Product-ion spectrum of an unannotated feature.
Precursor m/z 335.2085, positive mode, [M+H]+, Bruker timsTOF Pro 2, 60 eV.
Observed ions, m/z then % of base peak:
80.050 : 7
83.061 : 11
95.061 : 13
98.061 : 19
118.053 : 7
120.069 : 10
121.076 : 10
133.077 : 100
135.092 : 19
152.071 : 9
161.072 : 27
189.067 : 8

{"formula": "C17H26N4O3", "groups": "amide, lactam, imidazole", "smiles": "CCN1C(=O)CCC(C(=O)N2CCCCCO2)C1c1nccn1C"}
